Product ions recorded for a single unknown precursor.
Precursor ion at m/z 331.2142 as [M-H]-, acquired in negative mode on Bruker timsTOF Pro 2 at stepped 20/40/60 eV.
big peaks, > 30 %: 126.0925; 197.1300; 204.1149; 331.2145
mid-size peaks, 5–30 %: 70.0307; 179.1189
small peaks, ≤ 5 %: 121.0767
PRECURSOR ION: C18H27N4O2-
FRAGMENTS: 204.1149 C11H14N3O-; 197.1300 C10H17N2O2-; 179.1189 C10H15N2O-; 126.0925 C7H12NO-; 70.0307 C3H4NO-
FORMULA: C18H28N4O2
GROUPS: amide, pyrazole
SMILES: O=C(CCNC(=O)C1CCCCC1)NCc1[nH]nc2c1CCCC2
